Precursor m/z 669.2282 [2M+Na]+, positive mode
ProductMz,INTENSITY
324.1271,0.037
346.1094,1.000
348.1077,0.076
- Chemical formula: C16H21NO4S
- Ring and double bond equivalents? 7
- MS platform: Bruker timsTOF Pro 2
- Which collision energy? 40 eV
- CCS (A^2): 259.6
